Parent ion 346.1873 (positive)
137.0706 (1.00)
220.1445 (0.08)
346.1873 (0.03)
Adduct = [M+H]+
Candidate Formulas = C17H23N5O3 (-0.2 ppm), C16H31Cl2F2N (-0.4 ppm), C17H31NO2S2 (+1.2 ppm), C11H29Cl2N7O (-3.0 ppm), C15H28N3O4P (-5.0 ppm); 20 CHNOPSFCl formulas within 5 ppm
Formula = C17H23N5O3
Groups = amide, methoxy, piperidine, pyrazole
Smiles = COc1cncc(OC2CCCN(C(=O)c3c(C)nn(C)c3C)C2)n1
Instrument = Orbitrap ID-X
Collision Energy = 20% (normalized)
